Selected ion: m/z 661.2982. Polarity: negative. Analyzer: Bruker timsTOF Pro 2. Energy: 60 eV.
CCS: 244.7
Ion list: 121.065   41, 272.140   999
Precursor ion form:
[2M-H]-
Based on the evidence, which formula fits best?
C17H21N3O4
What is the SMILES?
Cc1cc(C(=O)NC(C)c2cnn(C)c2)cc(C)c1OCC(=O)O
Identify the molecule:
2-(2,6-dimethyl-4-{[1-(1-methyl-1H-pyrazol-4-yl)ethyl]carbamoyl}phenoxy)acetic acid
